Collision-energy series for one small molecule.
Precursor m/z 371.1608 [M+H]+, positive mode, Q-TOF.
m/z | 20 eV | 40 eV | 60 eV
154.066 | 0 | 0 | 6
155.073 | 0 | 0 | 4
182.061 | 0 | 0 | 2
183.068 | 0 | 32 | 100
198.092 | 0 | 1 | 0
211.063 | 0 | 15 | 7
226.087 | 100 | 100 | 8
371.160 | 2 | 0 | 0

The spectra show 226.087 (C14H12NO2+) as the strongest signal at low energy, with 183.068 (C12H9NO+) taking its place at high energy.
Annotate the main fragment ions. 226.087 C14H12NO2+, 211.063 C13H9NO2+, 183.068 C12H9NO+. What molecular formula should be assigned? C20H22N2O5. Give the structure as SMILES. COc1cccc(Nc2ccccc2C(=O)N2CCOC(CC(=O)O)C2)c1.
